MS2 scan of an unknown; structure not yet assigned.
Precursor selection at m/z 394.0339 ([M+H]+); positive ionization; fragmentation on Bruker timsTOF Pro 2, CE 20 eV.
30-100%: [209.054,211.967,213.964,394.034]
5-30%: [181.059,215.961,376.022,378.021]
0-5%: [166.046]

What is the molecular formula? C15H12Cl2F3N3O2. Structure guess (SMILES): O=C(NC1CCN(CC(F)(F)F)C1=O)c1[nH]c2ccc(Cl)cc2c1Cl.
